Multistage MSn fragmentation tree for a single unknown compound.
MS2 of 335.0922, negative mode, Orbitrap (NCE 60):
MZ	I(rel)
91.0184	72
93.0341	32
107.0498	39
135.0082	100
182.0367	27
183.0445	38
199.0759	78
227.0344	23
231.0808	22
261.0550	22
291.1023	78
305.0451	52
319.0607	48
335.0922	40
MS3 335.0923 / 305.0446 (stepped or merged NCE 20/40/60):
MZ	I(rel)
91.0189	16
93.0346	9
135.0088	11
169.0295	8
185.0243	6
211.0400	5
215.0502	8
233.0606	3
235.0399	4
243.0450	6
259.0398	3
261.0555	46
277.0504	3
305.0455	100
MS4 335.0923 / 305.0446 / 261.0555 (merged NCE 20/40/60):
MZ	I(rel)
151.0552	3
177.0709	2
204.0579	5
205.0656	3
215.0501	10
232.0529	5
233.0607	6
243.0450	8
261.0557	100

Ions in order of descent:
C20H15O5-, minus C2H6 gives C18H9O5-, minus CO2 gives C17H9O3-
Anyone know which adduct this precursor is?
[M-H]-
MolecularFormula:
C20H16O5
To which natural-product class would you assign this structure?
Shikimates and Phenylpropanoids > Isoflavonoids
Record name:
Glabrone
Propose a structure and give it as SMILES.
CC1(C)C=Cc2c(ccc(-c3coc4cc(O)ccc4c3=O)c2O)O1
Known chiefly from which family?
Fabaceae
